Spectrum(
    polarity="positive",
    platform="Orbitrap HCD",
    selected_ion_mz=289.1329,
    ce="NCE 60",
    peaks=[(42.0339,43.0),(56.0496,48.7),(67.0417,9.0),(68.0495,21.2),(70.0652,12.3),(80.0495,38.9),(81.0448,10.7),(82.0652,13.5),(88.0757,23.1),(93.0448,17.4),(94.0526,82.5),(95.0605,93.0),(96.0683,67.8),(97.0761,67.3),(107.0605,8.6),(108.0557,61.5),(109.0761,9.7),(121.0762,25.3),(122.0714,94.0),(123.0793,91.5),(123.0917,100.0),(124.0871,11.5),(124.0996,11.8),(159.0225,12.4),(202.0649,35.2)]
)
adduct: [M+H]+
precursor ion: C11H21N4O3S+
formula: C11H20N4O3S
smiles: Cc1nn(C)cc1C(C)NS(=O)(=O)N1CCOCC1
